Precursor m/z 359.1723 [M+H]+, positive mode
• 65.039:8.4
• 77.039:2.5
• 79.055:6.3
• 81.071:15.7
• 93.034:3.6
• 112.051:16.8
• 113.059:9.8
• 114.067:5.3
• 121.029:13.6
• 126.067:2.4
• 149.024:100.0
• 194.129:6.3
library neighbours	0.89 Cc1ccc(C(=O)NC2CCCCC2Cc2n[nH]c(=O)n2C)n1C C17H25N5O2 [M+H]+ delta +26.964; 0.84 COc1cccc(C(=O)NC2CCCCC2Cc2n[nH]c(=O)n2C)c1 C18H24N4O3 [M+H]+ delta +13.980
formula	C18H22N4O4
smiles	Cn1c(CC2CCCCC2NC(=O)c2cccc3c2OCO3)n[nH]c1=O
instrument	Bruker timsTOF Pro 2
collision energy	60 eV
ccs	188.2
